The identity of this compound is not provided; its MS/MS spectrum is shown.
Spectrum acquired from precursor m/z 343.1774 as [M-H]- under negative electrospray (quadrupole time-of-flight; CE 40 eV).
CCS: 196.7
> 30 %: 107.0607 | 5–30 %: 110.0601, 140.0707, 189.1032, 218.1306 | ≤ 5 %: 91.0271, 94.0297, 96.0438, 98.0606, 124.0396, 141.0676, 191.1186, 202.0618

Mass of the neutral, [M-H]- basis: 343.1774 + 1.0073 = 344.1847 Da
Taking C18H24N4O3 from the 44 candidates at 10 ppm (-0.5 ppm error, RDBE 9).
Can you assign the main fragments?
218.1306 C12H16N3O-, loss of C6H7NO2
189.1032 C11H13N2O-, loss of C7H10N2O2
140.0707 C7H10NO2-, loss of C11H13N3O
124.0396 C6H6NO2-, loss of C12H17N3O
110.0601 C6H8NO-, loss of C12H15N3O2
107.0607 C6H7N2-, loss of C12H16N2O3
Fragment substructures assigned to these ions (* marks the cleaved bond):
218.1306 *N1CCCC(C(=O)Nc2cccc(C)n2)C1
140.0707 *C(=O)C1CCCN(C(*)=O)C1
124.0396 *C(=O)C1CCCC(=O)N1
107.0607 *Nc1cccc(C)n1
Pretty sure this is Cc1cccc(NC(=O)C2CCCN(C(=O)C3CCCC(=O)N3)C2)n1 - formula checks out as C18H24N4O3.
